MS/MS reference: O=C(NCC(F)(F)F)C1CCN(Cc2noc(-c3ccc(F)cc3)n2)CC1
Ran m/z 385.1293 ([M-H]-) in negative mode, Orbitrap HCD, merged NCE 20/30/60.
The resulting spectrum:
MAJOR, over 30%: m/z 163.031 [C8H4FN2O-]
MODERATE, 5 to 30%: m/z 41.998 [CNO-],112.985
MINOR, up to 5%: m/z 120.026,246.085
